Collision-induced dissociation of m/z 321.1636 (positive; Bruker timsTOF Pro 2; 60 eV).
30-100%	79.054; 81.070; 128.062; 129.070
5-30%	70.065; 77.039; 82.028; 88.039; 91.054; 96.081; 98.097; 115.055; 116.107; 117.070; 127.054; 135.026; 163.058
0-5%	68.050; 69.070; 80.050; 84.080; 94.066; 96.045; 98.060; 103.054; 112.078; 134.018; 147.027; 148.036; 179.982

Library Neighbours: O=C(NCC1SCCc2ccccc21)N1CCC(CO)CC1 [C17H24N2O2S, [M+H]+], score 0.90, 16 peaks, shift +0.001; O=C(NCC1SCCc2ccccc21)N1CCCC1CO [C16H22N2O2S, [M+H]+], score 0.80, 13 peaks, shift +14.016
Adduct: [M+H]+
Formula: C17H24N2O2S
Fragments: 129.070 C10H9+, 128.062 C10H8+, 79.054 C6H7+
Diagnostic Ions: 77.039 = phenyl
Smiles: N(CC1SCCc2ccccc21)C(=O)N1CCCC(CO)C1
